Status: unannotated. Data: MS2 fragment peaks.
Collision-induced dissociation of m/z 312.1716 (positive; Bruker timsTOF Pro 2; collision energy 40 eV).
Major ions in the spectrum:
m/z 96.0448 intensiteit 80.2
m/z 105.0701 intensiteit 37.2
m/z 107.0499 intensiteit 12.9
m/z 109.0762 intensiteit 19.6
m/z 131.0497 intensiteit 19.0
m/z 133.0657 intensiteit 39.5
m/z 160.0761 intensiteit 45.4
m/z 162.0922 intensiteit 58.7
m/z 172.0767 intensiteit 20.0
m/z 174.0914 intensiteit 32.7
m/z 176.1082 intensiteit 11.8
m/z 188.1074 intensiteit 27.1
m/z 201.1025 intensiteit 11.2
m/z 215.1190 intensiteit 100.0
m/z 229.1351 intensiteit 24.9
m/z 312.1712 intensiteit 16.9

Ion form [M+H-H2O]+; neutral M computed as 312.1716 + 17.0033 = 329.1749.
Note: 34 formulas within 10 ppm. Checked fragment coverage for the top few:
C18H23N3O3 +2.9 ppm, 100%
C12H24N7O2P +6.0 ppm, 100%
C11H20FN9O2 +7.6 ppm, 100%
Result: C18H23N3O3 (+2.9 ppm, RDBE 9). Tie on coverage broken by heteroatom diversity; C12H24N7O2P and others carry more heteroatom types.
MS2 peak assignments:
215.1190 C13H15N2O+, loss of C5H7NO
162.0922 C10H12NO+, loss of C8H10N2O
160.0761 C10H10NO+, loss of C8H12N2O
133.0657 C9H9O+, loss of C9H13N3O
96.0448 C5H6NO+, loss of C13H16N2O
Conclusion: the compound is Cc1cc(CN2CCN(C(=O)CCc3ccccc3O)CC2)on1, formula C18H23N3O3.
